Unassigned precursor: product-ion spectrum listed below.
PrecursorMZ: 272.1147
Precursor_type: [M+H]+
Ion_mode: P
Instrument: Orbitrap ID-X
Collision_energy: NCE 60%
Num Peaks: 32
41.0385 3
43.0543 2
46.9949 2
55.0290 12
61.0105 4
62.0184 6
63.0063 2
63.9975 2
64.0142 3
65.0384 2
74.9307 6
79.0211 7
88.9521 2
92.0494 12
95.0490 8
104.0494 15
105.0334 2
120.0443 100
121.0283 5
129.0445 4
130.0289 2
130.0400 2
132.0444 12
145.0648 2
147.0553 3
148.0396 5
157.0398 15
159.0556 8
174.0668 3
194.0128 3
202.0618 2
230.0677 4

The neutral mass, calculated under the [M+H]+ assumption, is 272.1147 - 1.0073 = 271.1074 Da.
Of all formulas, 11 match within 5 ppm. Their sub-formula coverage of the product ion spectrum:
C13H13N5O2 +1.8 ppm, 86%
C10H14FN5O3 -2.4 ppm, 71%
C13H21NOS2 +3.6 ppm, 66%
C11H18N3O3P -4.3 ppm, 72%
C12H18ClN3O2 -4.9 ppm, 62%
Fragment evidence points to C13H13N5O2; deviation +1.8 ppm, 10 rings plus double bonds.
Product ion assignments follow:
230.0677 C10H8N5O2+, loss of propene (C3H6)
95.0490 C6H7O+, loss of C7H7N5O
Each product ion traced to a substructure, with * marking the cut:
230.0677 *Oc1ccccc1-c1nc2[nH][nH]nc-2c(=O)n1
95.0490 *Oc1ccccc1*
This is Zaprinast (C13H13N5O2): CCCOc1ccccc1-c1nc2[nH][nH]nc-2c(=O)n1
What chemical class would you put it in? Organoheterocyclic compounds / Triazolopyrimidines
